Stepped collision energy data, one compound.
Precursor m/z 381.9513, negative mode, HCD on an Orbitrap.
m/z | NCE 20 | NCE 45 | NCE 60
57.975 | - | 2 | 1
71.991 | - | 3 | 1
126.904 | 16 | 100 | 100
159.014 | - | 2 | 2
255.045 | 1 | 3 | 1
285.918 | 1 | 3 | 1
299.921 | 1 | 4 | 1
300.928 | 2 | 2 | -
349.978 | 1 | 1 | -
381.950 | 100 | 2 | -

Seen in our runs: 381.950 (C13H9IN3OS-) tops the low-energy scan, 126.904 (I-) tops the high-energy scan.
Adduct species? [M-H]-
Label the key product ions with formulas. 126.904 I-
What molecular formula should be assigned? C13H10IN3OS
Translate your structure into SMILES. CC1=NN(c2nc(-c3ccc(I)cc3)cs2)C(=O)C1
